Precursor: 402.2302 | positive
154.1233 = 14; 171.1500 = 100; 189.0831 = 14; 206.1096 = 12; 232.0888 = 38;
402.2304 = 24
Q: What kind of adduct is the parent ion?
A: [M+H]+
Q: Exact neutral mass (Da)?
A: 401.2227
Q: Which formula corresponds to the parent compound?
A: C21H28FN5O2
Q: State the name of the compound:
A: 3-[(3-fluorophenyl)(1-methyl-1H-imidazol-2-yl)methyl]-1-[3-(2-oxoazepan-1-yl)propyl]urea
Q: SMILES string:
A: Cn1ccnc1C(NC(=O)NCCCN1CCCCCC1=O)c1cccc(F)c1
Q: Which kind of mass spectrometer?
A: Bruker timsTOF Pro 2
Q: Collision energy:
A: 20 eV
Q: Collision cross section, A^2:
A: 194.3
